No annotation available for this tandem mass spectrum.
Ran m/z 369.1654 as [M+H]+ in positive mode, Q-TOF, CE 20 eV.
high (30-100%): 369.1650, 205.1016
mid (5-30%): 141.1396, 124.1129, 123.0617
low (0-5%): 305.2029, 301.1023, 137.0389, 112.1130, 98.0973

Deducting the [M+H]+ adduct from the precursor gives 369.1654 - 1.0073 = 368.1581 Da.
Taking C18H25FN2O3S from the 79 candidates at 10 ppm (+3.1 ppm error, RDBE 7).
Taking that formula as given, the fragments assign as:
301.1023 C13H18FN2O3S+, loss of C5H8
123.0617 C8H8F+, loss of C10H18N2O3S
98.0973 C6H12N+, loss of C12H14FNO3S
Fragment-to-structure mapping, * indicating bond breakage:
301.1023 *NS(=O)(=O)C1CN(C(=O)CC(C)c2ccccc2F)C1
123.0617 *C(C)c1ccccc1F
Annotation: C(C(=O)N1CC(S(=O)(=O)NC2CCCC2)C1)C(C)c1ccccc1F, C18H25FN2O3S
